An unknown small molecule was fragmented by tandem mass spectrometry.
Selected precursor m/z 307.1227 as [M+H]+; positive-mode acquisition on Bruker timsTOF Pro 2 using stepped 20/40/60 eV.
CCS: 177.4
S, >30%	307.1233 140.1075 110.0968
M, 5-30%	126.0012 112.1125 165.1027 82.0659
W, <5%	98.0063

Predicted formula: C14H18N4O2S. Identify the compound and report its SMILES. s1cnc(C)c1-c1nc(C2CN3CCCCC3CO2)no1.
